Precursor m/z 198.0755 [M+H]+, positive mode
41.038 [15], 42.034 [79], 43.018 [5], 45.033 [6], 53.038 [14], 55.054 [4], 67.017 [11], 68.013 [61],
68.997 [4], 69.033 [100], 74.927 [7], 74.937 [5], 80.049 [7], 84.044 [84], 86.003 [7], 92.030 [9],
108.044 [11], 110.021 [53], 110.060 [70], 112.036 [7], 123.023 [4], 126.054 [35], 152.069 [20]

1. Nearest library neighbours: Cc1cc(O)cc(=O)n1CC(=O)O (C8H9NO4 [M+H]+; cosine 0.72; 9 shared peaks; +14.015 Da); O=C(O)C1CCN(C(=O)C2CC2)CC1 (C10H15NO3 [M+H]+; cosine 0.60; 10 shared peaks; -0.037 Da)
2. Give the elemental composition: C9H11NO4
3. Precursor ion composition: C9H12NO4+
4. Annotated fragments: 126.054 C6H8NO2+, 110.060 C6H8NO+, 108.044 C6H6NO+, 84.044 C4H6NO+, 41.038 C3H5+
5. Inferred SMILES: Cc1cc(O)cc(=O)n1C(C)C(=O)O
6. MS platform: Orbitrap ID-X
7. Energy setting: 60% (normalized)
